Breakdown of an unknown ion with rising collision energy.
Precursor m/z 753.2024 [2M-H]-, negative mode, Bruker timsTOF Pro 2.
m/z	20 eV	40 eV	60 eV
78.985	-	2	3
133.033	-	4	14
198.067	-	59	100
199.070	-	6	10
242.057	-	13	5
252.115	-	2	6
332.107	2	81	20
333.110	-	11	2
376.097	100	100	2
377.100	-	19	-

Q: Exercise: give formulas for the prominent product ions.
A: 242.057 C12H8N3O3-; 198.067 C11H8N3O-; 133.033 C5H9O2S-
Q: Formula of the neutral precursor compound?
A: C17H19N3O5S
Q: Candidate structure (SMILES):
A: CS(=O)(=O)C1(C(=O)NCc2cccc(-n3ccc(C(=O)O)n3)c2)CCC1
